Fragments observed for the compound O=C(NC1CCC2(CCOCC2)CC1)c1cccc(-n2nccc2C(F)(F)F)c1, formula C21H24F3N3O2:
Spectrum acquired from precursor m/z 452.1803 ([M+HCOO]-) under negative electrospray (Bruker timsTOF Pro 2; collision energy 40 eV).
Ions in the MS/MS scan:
**TALL** 135.0171, 211.0489, 406.1735
Ion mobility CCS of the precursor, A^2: 211.4
